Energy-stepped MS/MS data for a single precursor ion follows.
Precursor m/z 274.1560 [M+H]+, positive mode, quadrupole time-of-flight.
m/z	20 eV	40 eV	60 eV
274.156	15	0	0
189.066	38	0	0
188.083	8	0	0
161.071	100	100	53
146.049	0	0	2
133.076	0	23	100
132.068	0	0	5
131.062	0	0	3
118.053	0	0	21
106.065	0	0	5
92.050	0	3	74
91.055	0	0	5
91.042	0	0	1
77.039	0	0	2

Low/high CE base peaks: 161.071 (C9H9N2O+) / 133.076 (C8H9N2+).
{"fragments": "189.066 C10H9N2O2+; 161.071 C9H9N2O+; 133.076 C8H9N2+; 118.053 C7H6N2+; 92.050 C6H6N+", "formula": "C15H19N3O2", "name": "N-cyclopentyl-2-(3-methyl-2-oxo-2,3-dihydro-1H-1,3-benzodiazol-1-yl)acetamide", "smiles": "Cn1c(=O)n(CC(=O)NC2CCCC2)c2ccccc21"}
